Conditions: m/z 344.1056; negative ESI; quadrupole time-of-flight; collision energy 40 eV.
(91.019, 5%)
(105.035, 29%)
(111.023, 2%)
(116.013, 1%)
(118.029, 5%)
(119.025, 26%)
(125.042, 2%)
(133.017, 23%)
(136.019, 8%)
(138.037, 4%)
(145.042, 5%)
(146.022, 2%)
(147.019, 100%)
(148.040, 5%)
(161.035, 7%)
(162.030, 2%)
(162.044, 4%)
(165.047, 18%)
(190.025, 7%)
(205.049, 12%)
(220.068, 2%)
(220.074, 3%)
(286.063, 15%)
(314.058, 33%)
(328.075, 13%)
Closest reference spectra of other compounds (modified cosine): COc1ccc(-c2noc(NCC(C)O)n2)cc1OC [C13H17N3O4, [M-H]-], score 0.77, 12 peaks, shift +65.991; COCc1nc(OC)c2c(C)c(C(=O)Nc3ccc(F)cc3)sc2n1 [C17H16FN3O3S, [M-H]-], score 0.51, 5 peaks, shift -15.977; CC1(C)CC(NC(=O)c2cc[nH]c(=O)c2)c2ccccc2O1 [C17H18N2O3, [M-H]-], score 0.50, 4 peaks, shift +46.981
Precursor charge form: [M-H]-
Candidate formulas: C17H16FN3O4 (+1.1 ppm), C18H12FN7 (-2.7 ppm), C14H29Cl2NS2 (+3.0 ppm), C8H15F4N9S (+6.2 ppm), C11H25Cl2N5OS (-8.1 ppm); 75 CHNOPSFCl formulas within 10 ppm
Give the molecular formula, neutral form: C17H16FN3O4
Determine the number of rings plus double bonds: 11
Substructures: phenol, methoxy, benzene ring, aryl fluoride
Putative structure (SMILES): COc1ccc(-c2noc(NCc3ccc(O)c(F)c3)n2)cc1OC
Any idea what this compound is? 4-({[3-(3,4-dimethoxyphenyl)-1,2,4-oxadiazol-5-yl]amino}methyl)-2-fluorophenol
